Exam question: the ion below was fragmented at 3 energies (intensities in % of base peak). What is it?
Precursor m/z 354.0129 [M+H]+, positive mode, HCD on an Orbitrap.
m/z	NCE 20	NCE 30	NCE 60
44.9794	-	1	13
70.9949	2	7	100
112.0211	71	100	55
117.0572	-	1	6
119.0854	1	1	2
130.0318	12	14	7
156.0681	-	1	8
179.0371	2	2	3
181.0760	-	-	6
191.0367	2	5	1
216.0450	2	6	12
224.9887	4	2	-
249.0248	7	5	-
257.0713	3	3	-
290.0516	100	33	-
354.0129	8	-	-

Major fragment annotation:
112.0211 C5H6NS+
Which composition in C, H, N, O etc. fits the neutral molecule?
C14H12ClN3O2S2
Canonical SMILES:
Cc1nc(CS(=O)(=O)c2nccn2-c2cccc(Cl)c2)cs1
